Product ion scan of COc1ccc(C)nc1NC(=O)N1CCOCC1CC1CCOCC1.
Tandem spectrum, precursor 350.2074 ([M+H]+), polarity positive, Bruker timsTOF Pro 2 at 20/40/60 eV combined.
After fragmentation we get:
strong (>30%): 165.067 350.208
medium (5-30%): 79.055 92.050 150.043 186.150
weak (<5%): 81.070 83.049 86.061 91.055 95.086 114.056 122.061
CCS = 185.7
